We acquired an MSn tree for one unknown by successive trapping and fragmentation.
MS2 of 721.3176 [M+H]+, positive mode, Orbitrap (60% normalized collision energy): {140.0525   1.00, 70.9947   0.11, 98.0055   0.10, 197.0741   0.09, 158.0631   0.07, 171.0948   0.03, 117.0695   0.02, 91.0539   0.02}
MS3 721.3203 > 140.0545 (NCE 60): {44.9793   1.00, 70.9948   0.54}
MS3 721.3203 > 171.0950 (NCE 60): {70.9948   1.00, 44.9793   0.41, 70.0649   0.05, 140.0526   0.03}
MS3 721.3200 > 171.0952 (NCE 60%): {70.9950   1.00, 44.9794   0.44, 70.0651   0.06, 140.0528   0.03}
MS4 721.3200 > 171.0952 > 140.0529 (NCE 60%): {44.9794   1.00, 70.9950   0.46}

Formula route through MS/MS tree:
C37H49N6O5S2+ -(C29H34N4O5S)-> C8H15N2S+ -(CH5N)-> C7H10NS+
Chemical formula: C37H48N6O5S2
Compound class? Carboxylic acids and derivatives / Amino acids, peptides, and analogues
Q: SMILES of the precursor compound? CC(C)c1nc(CN(C)C(=O)NC(C(=O)NC(Cc2ccccc2)CC(O)C(Cc2ccccc2)NC(=O)OCc2cncs2)C(C)C)cs1
Known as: ritonavir
